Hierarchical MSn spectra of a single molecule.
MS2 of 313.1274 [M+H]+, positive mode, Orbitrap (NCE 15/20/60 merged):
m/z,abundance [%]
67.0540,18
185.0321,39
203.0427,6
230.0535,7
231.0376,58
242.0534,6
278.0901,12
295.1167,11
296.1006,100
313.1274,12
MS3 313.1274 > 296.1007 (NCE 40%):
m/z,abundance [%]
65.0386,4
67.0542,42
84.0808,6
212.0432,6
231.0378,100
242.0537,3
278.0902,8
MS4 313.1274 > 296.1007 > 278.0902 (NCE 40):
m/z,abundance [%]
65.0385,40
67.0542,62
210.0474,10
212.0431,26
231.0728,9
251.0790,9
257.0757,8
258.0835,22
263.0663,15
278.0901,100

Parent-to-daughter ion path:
C14H16F3N4O+ -(H3N)-> C14H13F3N3O+ -(H2O)-> C14H11F3N3+
FORMULA: C14H15F3N4O
SMILES: C1CC1C(N)CNC(=O)c1cccn2cc(C(F)(F)F)nc12
